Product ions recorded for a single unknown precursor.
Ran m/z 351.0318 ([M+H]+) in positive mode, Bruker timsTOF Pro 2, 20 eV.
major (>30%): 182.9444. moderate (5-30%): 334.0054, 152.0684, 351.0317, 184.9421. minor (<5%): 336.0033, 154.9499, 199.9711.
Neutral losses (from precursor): H3N (ammonia) to 334.0054. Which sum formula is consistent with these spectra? C13H14BrF3N2O. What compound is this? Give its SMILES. NC1CCC(C(F)(F)F)N(C(=O)c2cccc(Br)c2)C1. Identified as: 1-(3-bromobenzoyl)-6-(trifluoromethyl)piperidin-3-amine.
